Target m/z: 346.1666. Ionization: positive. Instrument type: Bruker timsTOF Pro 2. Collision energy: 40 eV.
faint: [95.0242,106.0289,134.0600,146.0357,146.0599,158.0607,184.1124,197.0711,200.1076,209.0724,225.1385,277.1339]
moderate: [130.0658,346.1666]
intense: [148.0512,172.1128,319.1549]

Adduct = [M+H]+
Formula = C20H19N5O
Smiles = O=C(c1ccc(-n2cncn2)nc1)N1CC2(CCCC2)c2ccccc21
